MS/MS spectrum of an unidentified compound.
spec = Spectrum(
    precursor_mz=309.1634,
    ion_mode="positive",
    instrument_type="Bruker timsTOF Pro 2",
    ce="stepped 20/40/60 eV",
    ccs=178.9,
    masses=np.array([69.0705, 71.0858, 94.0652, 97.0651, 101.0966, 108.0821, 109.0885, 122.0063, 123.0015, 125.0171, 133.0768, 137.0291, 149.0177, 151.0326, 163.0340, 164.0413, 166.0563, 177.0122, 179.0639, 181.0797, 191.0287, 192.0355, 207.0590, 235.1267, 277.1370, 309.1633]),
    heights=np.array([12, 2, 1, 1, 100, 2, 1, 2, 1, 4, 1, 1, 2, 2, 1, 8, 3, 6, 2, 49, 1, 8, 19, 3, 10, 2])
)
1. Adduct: [M+H]+
2. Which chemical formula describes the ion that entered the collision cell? C16H25N2O2S+
3. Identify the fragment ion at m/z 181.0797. C9H13N2S+
4. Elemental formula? C16H24N2O2S
5. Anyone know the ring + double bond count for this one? 6
6. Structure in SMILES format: CCC(C)C(OC)C(=O)Nc1cc(C(C)(C)C)sc1C#N
